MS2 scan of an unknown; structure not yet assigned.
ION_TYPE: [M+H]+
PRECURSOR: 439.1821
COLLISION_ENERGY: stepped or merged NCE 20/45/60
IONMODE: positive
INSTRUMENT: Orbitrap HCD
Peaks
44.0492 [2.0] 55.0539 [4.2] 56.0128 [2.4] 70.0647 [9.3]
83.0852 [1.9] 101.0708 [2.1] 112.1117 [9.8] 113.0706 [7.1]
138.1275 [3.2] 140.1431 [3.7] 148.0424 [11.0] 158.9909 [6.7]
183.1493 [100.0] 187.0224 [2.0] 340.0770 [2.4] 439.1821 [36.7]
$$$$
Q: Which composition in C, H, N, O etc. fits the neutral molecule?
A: C20H27FN4O4S
Q: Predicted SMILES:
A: CC1CCCN(CCCNC(=O)c2nc(CCS(=O)(=O)c3ccc(F)cc3)no2)C1
Q: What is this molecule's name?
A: 3-[2-(4-FLUOROBENZENESULFONYL)ETHYL]-N-[3-(3-METHYLPIPERIDIN-1-YL)PROPYL]-1,2,4-OXADIAZOLE-5-CARBOXAMIDE
